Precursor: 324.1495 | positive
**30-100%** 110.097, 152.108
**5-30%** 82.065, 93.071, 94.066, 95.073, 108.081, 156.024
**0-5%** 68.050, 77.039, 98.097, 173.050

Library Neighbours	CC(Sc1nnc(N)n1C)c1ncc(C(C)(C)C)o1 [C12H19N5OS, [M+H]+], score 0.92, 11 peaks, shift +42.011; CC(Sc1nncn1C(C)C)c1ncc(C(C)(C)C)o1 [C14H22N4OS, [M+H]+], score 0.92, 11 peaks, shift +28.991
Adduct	[M+H]+
Candidate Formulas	C8H20F3N5O5 (+1.8 ppm), C14H21N5O2S (+1.9 ppm), C16H22ClN3O2 (+6.7 ppm), C9H19F2N9S (-9.3 ppm); 36 CHNOPSFCl formulas within 10 ppm
Formula	C14H21N5O2S
Fragments	156.024 C5H6N3OS+; 152.108 C9H14NO+; 110.097 C7H12N+; 108.081 C7H10N+; 98.097 C6H12N+; 95.073 C6H9N+; 94.066 C6H8N+; 82.065 C5H8N+
Smiles	C(N)(=O)Cn1c(C)nnc1SC(C)c1ncc(C(C)(C)C)o1
Instrument	Bruker timsTOF Pro 2
Collision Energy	stepped 20/40/60 eV
Ccs	179.7
